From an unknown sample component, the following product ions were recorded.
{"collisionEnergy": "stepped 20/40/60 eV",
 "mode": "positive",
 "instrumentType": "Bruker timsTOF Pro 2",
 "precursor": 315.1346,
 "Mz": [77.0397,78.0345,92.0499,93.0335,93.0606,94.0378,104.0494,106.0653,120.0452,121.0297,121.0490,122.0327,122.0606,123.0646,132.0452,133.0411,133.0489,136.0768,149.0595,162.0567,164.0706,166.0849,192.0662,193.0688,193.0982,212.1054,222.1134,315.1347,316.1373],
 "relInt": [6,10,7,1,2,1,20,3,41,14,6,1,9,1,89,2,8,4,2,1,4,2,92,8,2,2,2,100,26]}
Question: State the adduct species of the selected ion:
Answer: [M+H]+
Question: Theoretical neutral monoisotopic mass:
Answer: 314.1267
Question: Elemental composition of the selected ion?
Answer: C17H19N2O4+
Question: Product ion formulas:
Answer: 192.0662 C10H10NO3+, 132.0452 C8H6NO+, 122.0606 C7H8NO+, 121.0297 C7H5O2+, 120.0452 C7H6NO+, 104.0494 C7H6N+, 92.0499 C6H6N+, 78.0345 C5H4N+
Question: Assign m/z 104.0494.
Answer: C7H6N+
Question: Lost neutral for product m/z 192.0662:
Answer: C7H9NO
Question: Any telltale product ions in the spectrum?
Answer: 77.0397 = phenyl
Question: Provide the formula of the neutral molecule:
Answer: C17H18N2O4
Question: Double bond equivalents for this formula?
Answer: 10
Question: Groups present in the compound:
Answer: amide; methoxy; benzene ring
Question: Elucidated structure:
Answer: COCC(=O)Nc1ccc(C(=O)Nc2ccc(OC)cc2)cc1
